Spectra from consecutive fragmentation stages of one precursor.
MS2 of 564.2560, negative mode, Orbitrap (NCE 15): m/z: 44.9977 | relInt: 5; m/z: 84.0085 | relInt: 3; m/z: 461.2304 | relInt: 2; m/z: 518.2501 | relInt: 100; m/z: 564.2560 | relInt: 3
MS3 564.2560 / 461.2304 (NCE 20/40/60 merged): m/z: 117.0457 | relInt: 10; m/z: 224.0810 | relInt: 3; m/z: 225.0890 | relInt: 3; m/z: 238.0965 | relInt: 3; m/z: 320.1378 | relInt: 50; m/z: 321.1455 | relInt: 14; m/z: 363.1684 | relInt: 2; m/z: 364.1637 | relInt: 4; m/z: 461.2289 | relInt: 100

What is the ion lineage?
C28H34N7O6-, minus C3H5NO3 gives C25H29N6O3-
What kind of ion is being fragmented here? [M+HCOO]-
What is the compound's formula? C27H33N7O4
Any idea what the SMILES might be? CNC(=O)Nc1ccc(-c2nc(N3CC4CCC(C3)O4)c3cnn(C4CCC5(CC4)OCCO5)c3n2)cc1
